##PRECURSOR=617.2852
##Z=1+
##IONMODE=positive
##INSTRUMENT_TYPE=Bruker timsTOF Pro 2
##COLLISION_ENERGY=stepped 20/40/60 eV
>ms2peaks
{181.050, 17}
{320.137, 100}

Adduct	[2M+Na]+
Neutral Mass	297.1477
Precursor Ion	C34H38N6NaO4+
Fragments	320.137 C17H19N3NaO2+
Formula	C17H19N3O2
Rdbe	10
Groups	benzene ring, pyridine
Smiles	Cc1ccc2cccc(OCc3nnc(C(C)(C)C)o3)c2n1
Name	8-[(5-tert-butyl-1,3,4-oxadiazol-2-yl)methoxy]-2-methylquinoline
